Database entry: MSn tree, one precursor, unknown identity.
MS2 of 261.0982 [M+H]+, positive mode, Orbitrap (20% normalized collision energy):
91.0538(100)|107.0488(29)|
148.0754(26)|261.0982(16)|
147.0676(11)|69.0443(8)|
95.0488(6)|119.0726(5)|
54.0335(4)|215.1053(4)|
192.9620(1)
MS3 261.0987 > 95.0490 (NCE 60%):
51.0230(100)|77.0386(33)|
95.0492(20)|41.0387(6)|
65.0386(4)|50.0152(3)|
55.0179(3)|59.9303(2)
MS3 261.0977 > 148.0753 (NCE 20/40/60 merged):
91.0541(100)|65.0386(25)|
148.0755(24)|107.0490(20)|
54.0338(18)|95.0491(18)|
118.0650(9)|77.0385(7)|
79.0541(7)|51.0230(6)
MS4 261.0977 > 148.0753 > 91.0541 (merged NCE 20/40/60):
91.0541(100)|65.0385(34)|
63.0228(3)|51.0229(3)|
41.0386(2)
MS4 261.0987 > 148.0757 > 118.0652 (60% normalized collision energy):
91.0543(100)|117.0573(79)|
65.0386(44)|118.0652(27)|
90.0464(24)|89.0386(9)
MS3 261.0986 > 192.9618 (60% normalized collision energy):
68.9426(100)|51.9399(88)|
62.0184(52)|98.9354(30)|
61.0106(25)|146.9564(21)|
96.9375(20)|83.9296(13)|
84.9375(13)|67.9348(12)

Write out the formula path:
C12H13N4O3+ -(C3H3N3O2)-> C9H10NO+ -(C2H3NO)-> C7H7+
C12H13N4O3+ -(C3H3N3O2)-> C9H10NO+ -(CH2O)-> C8H8N+
1. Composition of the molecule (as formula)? C12H12N4O3
2. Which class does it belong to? Organic 1,3-dipolar compounds > Allyl-type 1,3-dipolar organic compounds > Organic nitro compounds
3. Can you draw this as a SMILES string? O=C(Cn1ccnc1[N+](=O)[O-])NCc1ccccc1
4. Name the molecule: Benznidazole
